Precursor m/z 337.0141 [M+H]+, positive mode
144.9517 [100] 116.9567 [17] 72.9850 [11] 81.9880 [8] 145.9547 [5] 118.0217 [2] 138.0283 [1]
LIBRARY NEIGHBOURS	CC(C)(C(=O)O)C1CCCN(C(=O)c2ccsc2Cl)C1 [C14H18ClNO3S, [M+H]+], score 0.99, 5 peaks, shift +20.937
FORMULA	C11H8ClF3N4OS
PRECURSOR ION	C11H9ClF3N4OS+
FRAGMENTS	144.9517 C5H2ClOS+
SMILES	O=C(c1sccc1Cl)N1CCn2c(nnc2C(F)(F)F)C1
INSTRUMENT	Bruker timsTOF Pro 2
COLLISION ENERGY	60 eV
CCS	165.6
